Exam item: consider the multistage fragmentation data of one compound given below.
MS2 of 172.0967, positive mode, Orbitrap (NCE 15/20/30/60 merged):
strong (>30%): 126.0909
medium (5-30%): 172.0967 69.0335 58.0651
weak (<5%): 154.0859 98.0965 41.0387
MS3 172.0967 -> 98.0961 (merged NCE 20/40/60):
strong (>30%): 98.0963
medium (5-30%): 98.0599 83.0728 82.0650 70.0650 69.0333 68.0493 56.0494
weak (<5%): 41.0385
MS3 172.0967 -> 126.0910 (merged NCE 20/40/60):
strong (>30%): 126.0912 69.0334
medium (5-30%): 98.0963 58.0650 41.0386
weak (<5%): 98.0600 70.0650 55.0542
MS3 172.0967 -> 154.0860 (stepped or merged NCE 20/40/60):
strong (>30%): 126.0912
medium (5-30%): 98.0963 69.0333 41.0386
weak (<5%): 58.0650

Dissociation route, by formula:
C8H14NO3+ -(C2H2O3)-> C6H12N+
C8H14NO3+ -(CH2O2)-> C7H12NO+
C8H14NO3+ -(H2O)-> C8H12NO2+
Ion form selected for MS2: [M+H]+. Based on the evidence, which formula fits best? C8H13NO3. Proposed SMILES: CCC(C(=O)O)N1CCCC1=O.
